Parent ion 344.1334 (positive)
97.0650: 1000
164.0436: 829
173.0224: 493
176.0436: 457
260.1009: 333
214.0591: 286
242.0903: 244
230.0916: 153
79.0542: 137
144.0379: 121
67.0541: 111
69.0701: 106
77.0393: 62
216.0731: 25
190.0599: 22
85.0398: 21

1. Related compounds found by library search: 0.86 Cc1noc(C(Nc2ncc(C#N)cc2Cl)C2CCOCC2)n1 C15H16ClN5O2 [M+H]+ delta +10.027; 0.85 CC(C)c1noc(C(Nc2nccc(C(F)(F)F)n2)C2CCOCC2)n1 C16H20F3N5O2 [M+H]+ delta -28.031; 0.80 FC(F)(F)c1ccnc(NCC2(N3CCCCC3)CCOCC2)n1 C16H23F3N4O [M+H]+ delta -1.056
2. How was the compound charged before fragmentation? [M+H]+
3. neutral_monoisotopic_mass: 343.1256
4. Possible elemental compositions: C14H16F3N5O2 (+1.5 ppm), C11H26ClN5OS2 (-1.8 ppm), C17H13N9 (-9.5 ppm); 60 CHNOPSFCl formulas within 10 ppm
5. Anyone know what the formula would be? C14H16F3N5O2
6. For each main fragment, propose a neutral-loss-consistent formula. 176.0436 C6H5F3N3+; 164.0436 C5H5F3N3+; 97.0650 C6H9O+
7. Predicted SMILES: Cc1noc(C(Nc2nccc(C(F)(F)F)n2)C2CCOCC2)n1
8. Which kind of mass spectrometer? Bruker timsTOF Pro 2
9. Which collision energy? 40 eV
10. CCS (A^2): 173.6
